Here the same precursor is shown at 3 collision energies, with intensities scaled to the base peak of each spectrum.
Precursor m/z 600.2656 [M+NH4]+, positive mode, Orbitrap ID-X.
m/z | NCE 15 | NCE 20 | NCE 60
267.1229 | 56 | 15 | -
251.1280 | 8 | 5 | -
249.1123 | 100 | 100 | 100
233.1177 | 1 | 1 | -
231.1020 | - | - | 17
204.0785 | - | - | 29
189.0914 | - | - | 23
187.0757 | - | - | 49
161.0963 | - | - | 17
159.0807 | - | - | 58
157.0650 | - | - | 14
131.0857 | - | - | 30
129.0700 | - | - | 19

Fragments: 267.1229 C14H19O5+; 249.1123 C14H17O4+; 231.1020 C14H15O3+; 204.0785 C12H12O3+; 189.0914 C12H13O2+; 187.0757 C12H11O2+; 159.0807 C11H11O+; 157.0650 C11H9O+
Formula: C28H38O13
Smiles: COc1cc(C2c3c(cc(OC)c(O)c3OC)CC(CO)C2COC2OC(CO)C(O)C(O)C2O)cc(OC)c1O
Name: (-)-Lyoniresinol 9'-O-glucoside
Reported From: Acanthus ilicifolius, Cordiera sessilis, Chaenomeles sinensis and 2 more
